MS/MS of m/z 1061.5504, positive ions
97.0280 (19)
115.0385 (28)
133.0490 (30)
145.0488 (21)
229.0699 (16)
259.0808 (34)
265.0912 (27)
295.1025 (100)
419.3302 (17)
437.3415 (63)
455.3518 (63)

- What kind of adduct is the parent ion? [M+H]+
- neutral_monoisotopic_mass: 1060.5454
- Molecular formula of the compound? C52H84O22
- Which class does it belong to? Prenol lipids
- SMILES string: CC1(C=O)CCC23COC4(CCC5C6(C)CCC(OC7OCC(OC8OC(CO)C(O)C(O)C8OC8OCC(O)C(O)C8O)C(O)C7OC7OC(CO)C(O)C(O)C7O)C(C)(C)C6CCC5(C)C4(C)CC2O)C3C1
- What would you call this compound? Ardisiacrispin A
- In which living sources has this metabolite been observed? Cyclamen coum, Ardisia crenata, Cyclamen repandum, Cyclamen mirabile and 16 more
- MS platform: Orbitrap ID-X
- CE: NCE 20
